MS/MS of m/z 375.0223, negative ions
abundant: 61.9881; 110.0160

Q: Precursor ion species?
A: [M-H]-
Q: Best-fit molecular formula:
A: C17H11Cl2FN4O
Q: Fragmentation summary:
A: 110.0160 C4HFN3-
Q: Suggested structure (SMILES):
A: O=C(Nc1ccccc1Cl)c1ccc(Nc2nc(Cl)ncc2F)cc1
Q: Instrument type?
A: Orbitrap ID-X
Q: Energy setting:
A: NCE 60
